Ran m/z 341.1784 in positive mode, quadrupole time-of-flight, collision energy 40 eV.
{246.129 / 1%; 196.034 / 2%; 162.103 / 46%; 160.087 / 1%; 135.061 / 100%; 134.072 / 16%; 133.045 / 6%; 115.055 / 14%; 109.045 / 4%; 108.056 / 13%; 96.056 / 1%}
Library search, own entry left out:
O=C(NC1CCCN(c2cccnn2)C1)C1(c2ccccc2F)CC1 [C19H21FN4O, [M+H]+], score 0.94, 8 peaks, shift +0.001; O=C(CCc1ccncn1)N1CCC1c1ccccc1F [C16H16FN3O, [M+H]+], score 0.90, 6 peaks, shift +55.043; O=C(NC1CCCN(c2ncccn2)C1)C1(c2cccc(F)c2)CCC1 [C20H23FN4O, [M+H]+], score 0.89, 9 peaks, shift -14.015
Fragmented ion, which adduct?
[M+H]+
Give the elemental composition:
C19H21FN4O
Is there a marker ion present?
109.045 = fluorobenzyl
What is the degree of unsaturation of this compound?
11
Q: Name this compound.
1-(4-fluorophenyl)-N-[1-(pyrimidin-2-yl)piperidin-3-yl]cyclopropane-1-carboxamide
Deduced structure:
C1CC(NC(=O)C2(c3ccc(F)cc3)CC2)CN(c2ncccn2)C1
